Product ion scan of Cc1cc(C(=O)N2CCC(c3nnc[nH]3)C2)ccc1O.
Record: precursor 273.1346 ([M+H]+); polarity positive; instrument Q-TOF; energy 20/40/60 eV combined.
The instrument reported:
- High [>30%]: 135.045,139.099
- Mid [5-30%]: 77.039,79.055,107.050,110.072,273.136
